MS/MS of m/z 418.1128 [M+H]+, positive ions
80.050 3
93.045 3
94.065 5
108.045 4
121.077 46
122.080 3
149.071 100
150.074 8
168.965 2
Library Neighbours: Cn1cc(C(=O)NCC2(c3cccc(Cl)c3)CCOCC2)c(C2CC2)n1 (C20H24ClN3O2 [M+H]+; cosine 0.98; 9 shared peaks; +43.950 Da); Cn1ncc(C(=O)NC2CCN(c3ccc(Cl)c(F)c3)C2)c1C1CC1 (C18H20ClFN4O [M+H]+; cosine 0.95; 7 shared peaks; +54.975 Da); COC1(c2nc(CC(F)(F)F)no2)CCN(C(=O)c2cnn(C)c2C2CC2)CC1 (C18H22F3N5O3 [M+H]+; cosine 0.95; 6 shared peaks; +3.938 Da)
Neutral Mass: 417.1052
Formula: C20H24BrN3O2
Precursor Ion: C20H25BrN3O2+
Fragments: 149.071 C8H9N2O+; 121.077 C7H9N2+; 94.065 C6H8N+
Groups: amide, benzene ring, pyrazole, aryl bromide
Name: N-{[4-(4-bromophenyl)oxan-4-yl]methyl}-3-cyclopropyl-1-methyl-1H-pyrazole-4-carboxamide
Smiles: Cn1cc(C(=O)NCC2(c3ccc(Br)cc3)CCOCC2)c(C2CC2)n1
Instrument: Bruker timsTOF Pro 2
Collision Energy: 40 eV
Ccs: 192.9
